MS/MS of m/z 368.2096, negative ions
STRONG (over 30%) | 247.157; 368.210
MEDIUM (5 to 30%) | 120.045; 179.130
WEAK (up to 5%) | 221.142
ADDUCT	[M-H]-
NEUTRAL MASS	369.2165
FORMULA	C20H27N5O2
FRAGMENTS	247.157 C13H19N4O-; 179.130 C9H15N4-; 120.045 C7H6NO-
RDBE	10
SMILES	CCc1nc(C2CCN(C(=O)CC(C)NC(=O)c3ccccc3)CC2)n[nH]1
NAME	N-{4-[4-(5-ethyl-1H-1,2,4-triazol-3-yl)piperidin-1-yl]-4-oxobutan-2-yl}benzamide
INSTRUMENT	Bruker timsTOF Pro 2
COLLISION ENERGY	20 eV
CCS	189.0
